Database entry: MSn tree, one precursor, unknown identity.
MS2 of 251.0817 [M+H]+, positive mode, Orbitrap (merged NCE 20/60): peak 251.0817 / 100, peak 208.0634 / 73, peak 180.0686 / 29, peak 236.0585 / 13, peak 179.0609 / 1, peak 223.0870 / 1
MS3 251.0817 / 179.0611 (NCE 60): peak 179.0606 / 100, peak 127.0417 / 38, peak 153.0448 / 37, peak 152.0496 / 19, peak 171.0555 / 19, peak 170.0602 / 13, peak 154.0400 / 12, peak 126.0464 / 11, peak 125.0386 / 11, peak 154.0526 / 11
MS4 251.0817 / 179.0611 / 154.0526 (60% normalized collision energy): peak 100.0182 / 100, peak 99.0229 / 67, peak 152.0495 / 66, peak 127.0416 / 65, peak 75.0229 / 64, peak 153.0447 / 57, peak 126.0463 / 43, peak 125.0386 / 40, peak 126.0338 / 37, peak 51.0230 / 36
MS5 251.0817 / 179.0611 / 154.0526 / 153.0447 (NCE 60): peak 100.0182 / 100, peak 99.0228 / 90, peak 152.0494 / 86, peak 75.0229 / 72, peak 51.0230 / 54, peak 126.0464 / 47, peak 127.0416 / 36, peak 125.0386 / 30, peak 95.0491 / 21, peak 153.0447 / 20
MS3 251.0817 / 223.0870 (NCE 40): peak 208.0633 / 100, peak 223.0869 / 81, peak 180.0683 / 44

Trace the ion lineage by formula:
C15H11N2O2+, minus CO gives C14H11N2O+
Which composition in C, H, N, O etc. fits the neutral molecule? C15H10N2O2. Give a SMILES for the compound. COc1ccc2c3ccnc4ccc(=O)n(c2c1)c43. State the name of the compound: 9-Methoxycanthin-6-one. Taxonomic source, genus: Eurycoma.
